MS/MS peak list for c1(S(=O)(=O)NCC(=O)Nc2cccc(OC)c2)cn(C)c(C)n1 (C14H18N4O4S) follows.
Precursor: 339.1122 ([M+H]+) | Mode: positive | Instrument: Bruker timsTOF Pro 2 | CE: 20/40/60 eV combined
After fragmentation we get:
**S > 30 %** 159.0231; 177.0335; 188.0496; 339.1125
**M 5–30 %** 95.0606; 97.0762; 101.0172; 143.0280; 161.0298; 162.0535; 190.0464; 216.0445
